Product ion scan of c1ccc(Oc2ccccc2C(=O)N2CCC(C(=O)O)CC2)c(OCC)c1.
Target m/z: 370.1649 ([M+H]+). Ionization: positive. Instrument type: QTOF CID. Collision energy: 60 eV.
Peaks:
> 30 %: [213.055 [C13H9O3+] 185.060 [C12H9O2+] 129.070]
5–30 %: [128.062 157.065 [C11H9O+] 184.052 [C12H8O2+] 212.047 171.045 [C11H7O2+] 139.055 [C11H7+] 92.026 [C6H4O+] 127.055 115.055 141.070 [C11H9+] 167.050 [C12H7O+]]
≤ 5 %: [121.029 [C7H5O2+] 107.013 [C6H3O2+]]
CCS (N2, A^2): 187.4
